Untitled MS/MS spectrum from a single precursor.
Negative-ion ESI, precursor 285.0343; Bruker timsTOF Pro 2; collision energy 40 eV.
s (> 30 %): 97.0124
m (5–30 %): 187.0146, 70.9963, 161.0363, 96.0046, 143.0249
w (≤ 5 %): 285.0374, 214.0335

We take [M-H]-, so the intact neutral weighs 285.0343 + 1.0073 = 286.0416 Da.
Elemental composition C14H10N2O3S (+1.3 ppm, RDBE 11), picked from 54 formulas within 10 ppm.
Consistent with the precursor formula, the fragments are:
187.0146 C9H3N2O3-, loss of C5H6S
161.0363 C8H5N2O2-, loss of C6H4OS
143.0249 C8H3N2O-, loss of C6H6O2S
97.0124 C5H5S-, loss of C9H4N2O3
96.0046 C5H4S-, loss of C9H5N2O3
Confirmed: Cc1ccsc1C(=O)Nc1cccc2c1C(=O)NC2=O (C14H10N2O3S).
